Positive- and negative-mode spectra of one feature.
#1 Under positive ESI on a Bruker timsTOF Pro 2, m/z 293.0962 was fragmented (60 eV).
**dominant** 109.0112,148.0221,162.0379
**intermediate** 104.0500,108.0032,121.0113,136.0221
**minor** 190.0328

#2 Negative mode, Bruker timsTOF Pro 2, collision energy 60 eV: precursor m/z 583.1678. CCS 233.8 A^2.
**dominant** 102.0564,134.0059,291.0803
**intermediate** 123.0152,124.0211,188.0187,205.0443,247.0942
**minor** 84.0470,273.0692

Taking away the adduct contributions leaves 292.0889 from 293.0962 as [M+H]+; 292.0875 from 583.1678 as [2M-H]-.
FORMULA	C14H16N2O3S
FRAGMENTS	from the [2M-H]- precursor, 205.0443 C10H9N2OS-; 188.0187 C10H6NOS-; 134.0059 C7H4NS-; 102.0564 C4H8NO2-; 84.0470 C4H6NO-
SMILES	c1(CCC(=O)NCCCC(=O)O)nc2ccccc2s1
NAME	4-[3-(1,3-benzothiazol-2-yl)propanamido]butanoic acid
